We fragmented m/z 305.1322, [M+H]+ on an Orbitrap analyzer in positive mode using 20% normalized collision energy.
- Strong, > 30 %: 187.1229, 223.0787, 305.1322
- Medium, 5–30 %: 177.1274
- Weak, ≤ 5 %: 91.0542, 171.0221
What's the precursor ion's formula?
C16H21N2O2S+
Top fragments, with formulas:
223.0787 C12H15O2S+
Best-fit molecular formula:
C16H20N2O2S
RDBE:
8
Proposed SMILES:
Cc1ccn(S(=O)(=O)c2ccc(C3CCCCC3)cc2)n1
